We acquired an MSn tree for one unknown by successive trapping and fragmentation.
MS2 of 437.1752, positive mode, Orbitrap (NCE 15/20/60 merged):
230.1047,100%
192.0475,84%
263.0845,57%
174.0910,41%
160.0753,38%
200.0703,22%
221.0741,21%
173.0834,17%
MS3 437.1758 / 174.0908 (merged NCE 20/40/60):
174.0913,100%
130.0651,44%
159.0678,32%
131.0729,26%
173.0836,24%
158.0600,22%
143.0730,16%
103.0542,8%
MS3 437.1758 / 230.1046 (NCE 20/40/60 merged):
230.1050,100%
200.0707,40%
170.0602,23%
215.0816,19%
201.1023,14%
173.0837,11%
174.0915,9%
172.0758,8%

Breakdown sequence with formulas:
C22H25N6O2S+, minus C11H13N5OS gives C11H12NO+
Precursor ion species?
[M+H]+
Anyone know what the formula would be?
C22H24N6O2S
Structure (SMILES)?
CCc1ccccc1-n1nnnc1SCC(=O)NCCc1c[nH]c2cc(OC)ccc12
Library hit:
2-[1-(2-ethylphenyl)tetrazol-5-yl]sulfanyl-N-[2-(6-methoxy-1H-indol-3-yl)ethyl]acetamide
